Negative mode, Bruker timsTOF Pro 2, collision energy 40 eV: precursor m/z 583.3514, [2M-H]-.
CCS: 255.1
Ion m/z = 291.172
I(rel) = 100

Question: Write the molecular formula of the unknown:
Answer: C16H24N2O3
